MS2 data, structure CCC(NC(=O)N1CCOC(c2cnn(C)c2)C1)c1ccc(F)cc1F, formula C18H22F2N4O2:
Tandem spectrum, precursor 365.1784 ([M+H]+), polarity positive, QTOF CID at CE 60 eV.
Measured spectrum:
# m/z;intensity;ion
80.051;3;
81.046;2;
83.061;3;C4H7N2+
95.061;10;
96.069;3;C5H8N2+
97.076;2;C5H9N2+
101.021;2;
107.061;3;
109.077;6;
122.072;3;
123.080;14;
125.071;5;C6H9N2O+
127.036;100;C7H5F2+
168.114;2;C8H14N3O+
